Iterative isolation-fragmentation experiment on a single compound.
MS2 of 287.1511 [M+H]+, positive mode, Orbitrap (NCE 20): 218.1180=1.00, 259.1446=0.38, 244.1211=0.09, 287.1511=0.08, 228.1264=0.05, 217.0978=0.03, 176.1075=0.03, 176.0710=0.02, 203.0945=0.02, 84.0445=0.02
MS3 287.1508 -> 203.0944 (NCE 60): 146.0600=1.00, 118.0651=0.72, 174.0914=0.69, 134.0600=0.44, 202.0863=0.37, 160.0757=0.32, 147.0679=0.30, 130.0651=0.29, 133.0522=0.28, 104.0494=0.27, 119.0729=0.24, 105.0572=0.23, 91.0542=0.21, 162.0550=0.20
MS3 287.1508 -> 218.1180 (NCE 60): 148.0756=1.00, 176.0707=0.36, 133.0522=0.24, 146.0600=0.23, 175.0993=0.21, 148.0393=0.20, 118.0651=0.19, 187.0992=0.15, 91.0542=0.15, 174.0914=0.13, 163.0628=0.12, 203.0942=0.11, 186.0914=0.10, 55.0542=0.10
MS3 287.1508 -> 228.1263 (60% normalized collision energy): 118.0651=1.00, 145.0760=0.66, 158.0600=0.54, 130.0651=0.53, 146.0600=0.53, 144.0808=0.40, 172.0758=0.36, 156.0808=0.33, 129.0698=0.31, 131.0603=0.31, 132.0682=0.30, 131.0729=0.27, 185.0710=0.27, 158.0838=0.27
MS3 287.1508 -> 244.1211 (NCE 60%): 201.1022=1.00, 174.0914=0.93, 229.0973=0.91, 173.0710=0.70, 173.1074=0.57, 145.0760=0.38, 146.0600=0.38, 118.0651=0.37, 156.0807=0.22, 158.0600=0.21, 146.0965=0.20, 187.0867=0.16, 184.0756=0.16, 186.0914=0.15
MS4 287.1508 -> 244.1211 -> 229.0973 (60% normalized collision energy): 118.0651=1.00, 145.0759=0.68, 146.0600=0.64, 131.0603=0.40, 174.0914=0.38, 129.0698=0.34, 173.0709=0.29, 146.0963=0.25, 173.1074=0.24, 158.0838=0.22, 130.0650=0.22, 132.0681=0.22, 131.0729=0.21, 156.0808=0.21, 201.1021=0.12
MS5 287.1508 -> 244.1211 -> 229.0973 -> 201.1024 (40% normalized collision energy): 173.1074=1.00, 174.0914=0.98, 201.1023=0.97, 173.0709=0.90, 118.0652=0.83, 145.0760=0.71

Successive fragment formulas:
C15H19N4O2+ -(C3H6N3)-> C12H13NO2+
C15H19N4O2+ -(CH3N2)-> C14H16N2O2+ -(CH3)-> C13H13N2O2+ -(CO)-> C12H13N2O+
Candidate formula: C15H18N4O2
Please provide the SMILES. COc1ccc2c(c1)CCCCN2C(=O)c1cn(C)nn1
Name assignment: 7-methoxy-1-(1-methyl-1H-1,2,3-triazole-4-carbonyl)-2,3,4,5-tetrahydro-1H-1-benzazepine
